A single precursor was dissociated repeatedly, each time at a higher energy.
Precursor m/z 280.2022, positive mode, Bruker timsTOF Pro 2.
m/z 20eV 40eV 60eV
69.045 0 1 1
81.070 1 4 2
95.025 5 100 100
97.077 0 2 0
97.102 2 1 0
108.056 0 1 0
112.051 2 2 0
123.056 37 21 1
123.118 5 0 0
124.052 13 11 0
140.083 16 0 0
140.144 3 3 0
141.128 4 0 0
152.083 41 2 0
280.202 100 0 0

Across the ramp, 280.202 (C15H26N3O2+) is the base peak at the low end and 95.025 (C4H3N2O+) at the high end.
1. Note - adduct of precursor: [M+H]+
2. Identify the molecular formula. C15H25N3O2
3. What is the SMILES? CC(C)(C)C1OCCC1CNC(=O)c1ccnn1CC
